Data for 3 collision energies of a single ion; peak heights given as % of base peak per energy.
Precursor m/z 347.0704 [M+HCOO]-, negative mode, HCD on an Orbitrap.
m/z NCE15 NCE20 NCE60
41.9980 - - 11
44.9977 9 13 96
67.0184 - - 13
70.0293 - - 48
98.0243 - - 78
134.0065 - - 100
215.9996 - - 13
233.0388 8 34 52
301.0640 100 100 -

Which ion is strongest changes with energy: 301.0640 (C15H13N2O3S-) at the low end, 134.0065 (C7H4NS-) at the high end.
Fragments	301.0640 C15H13N2O3S-; 233.0388 C11H9N2O2S-; 134.0065 C7H4NS-; 98.0243 C4H4NO2-; 70.0293 C3H4NO-; 67.0184 C4H3O-; 41.9980 CNO-
Formula	C15H14N2O3S
Smiles	C(=O)(NCC(C)(O)c1ccco1)c1ccc2ncsc2c1
